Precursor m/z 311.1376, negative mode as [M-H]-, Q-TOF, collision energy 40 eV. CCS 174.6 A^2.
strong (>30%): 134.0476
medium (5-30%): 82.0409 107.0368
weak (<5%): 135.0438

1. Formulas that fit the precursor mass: C14H16N8O (+0.5 ppm), C10H21FN4O6 (+1.2 ppm), C13H26ClFN2OS (+3.3 ppm), C12H24O9 (+9.1 ppm); 35 CHNOPSFCl formulas within 10 ppm
2. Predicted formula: C14H16N8O
3. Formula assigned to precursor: C14H15N8O-
4. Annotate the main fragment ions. 134.0476 C5H4N5-
5. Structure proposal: c1(NC2CC(=O)N(C)C2c2ccnn2C)nccn2cnnc12
